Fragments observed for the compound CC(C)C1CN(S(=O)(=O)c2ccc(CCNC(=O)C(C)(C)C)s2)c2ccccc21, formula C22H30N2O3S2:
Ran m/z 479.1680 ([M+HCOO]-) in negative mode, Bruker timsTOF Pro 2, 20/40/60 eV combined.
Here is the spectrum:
96.004  6%
100.077  18%
158.098  5%
159.966  12%
160.113  100%
208.080  5%
224.075  47%
256.117  3%
320.078  71%
433.162  87%
479.167  19%
Ion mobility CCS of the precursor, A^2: 205.1
